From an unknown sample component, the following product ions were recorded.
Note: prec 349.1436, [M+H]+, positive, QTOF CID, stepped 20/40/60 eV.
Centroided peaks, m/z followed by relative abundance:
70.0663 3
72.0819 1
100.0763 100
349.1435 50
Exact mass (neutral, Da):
348.1353
Parent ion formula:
C17H22ClN4O2+
What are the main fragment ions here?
100.0763 C5H10NO+, 70.0663 C4H8N+
How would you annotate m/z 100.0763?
C5H10NO+
How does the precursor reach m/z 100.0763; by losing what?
C12H12ClN3O
Is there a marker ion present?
100.0763 = methylene-morpholinium
What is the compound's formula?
C17H21ClN4O2
Index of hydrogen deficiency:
9
Identify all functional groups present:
amide, tertiary amine, aniline nitrogen, nitrile, benzene ring, piperazine, morpholine
Identify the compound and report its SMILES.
N#Cc1ccc(N2CCN(C(=O)CN3CCOCC3)CC2)c(Cl)c1
